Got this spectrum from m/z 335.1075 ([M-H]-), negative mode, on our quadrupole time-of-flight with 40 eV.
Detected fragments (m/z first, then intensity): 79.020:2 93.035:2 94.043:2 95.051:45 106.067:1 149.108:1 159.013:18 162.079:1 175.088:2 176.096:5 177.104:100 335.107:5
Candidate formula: C16H20N2O4S. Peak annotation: 177.104 C10H13N2O-; 176.096 C10H12N2O-; 159.013 C6H7O3S-; 95.051 C6H7O-. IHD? 8. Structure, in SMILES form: Cc1cc(S(=O)(=O)Nc2cc(C(=O)N(C)C)ccc2C)c(C)o1. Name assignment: 3-(2,5-dimethylfuran-3-sulfonamido)-N,N,4-trimethylbenzamide.
